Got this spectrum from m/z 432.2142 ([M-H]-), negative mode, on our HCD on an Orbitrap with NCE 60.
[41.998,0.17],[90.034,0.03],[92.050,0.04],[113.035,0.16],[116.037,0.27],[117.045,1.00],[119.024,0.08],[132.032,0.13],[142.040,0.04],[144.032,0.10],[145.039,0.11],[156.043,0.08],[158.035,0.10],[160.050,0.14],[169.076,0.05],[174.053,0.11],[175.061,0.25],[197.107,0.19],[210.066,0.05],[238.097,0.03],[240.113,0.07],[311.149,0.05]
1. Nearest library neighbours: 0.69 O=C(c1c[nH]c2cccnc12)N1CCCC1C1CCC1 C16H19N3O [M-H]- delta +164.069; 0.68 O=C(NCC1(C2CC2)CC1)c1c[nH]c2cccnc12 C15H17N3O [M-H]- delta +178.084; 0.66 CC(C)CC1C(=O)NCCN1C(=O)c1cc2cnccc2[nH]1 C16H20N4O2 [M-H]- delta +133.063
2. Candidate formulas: C17H38Cl2FN5S (+1.3 ppm), C23H27N7O2 (-2.6 ppm), C16H32N7O5P (+2.8 ppm), C16H33F2N3O8 (-4.8 ppm); 55 CHNOPSFCl formulas within 5 ppm
3. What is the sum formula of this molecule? C23H27N7O2
4. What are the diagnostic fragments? 41.998 = cyanate
5. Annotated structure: c1(C(=O)NNC(=O)CC)ccc(-n2nnnc2C2(Nc3ccccc3)CCCCC2)cc1
